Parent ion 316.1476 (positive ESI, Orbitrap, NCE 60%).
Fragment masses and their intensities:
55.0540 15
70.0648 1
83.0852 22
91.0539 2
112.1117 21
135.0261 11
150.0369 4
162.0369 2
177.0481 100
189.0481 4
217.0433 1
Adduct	[M+H]+
Precursor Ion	C17H22N3OS+
Formula	C17H21N3OS
Smiles	O=C(CNC1CCCCC1)Nc1nc(-c2ccccc2)cs1
Name	2-(cyclohexylamino)-N-(4-phenyl-1,3-thiazol-2-yl)acetamide
